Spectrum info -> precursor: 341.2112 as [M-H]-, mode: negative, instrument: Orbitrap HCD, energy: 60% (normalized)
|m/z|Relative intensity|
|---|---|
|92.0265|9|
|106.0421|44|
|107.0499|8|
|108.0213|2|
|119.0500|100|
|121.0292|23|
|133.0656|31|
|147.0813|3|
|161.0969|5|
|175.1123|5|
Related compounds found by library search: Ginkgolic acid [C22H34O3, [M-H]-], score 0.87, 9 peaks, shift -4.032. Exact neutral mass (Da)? 342.2195. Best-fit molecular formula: C22H30O3. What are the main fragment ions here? 175.1123 C12H15O-; 161.0969 C11H13O-; 133.0656 C9H9O-; 121.0292 C7H5O2-; 119.0500 C8H7O-; 107.0499 C7H7O-; 106.0421 C7H6O-; 92.0265 C6H4O-. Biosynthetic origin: Polyketides / Aromatic polyketides. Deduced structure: C=CCC=CCC=CCCCCCCCc1cccc(O)c1C(=O)O. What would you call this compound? 2-Hydroxy-6-pentadeca-8,11,14-trienylbenzoic acid. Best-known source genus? Anacardium.
